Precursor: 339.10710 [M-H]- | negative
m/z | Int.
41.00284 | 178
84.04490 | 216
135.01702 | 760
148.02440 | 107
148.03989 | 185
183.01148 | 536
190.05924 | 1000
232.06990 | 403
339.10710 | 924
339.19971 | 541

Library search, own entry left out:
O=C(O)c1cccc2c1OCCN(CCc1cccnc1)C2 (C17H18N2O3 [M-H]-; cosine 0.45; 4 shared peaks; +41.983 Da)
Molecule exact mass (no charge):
340.1147
Formulas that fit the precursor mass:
C12H19ClF6N2 (+0.8 ppm), C15H15F3N4O2 (-1.0 ppm), C13H20N6OS2 (+1.1 ppm), C11H25N4O2PS2 (-3.8 ppm); 38 CHNOPSFCl formulas within 5 ppm
Formula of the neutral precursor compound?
C15H15F3N4O2
Annotated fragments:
232.06990 C9H9F3N3O-, 190.05924 C7H7F3N3-, 135.01702 C4H2F3N2-
Which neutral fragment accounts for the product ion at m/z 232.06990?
C6H5NO
Predicted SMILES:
O=C(CCc1ccc(=O)[nH]c1)N1CCn2nc(C(F)(F)F)cc2C1
Instrument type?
Orbitrap ID-X
Collision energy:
NCE 20/45/60 merged
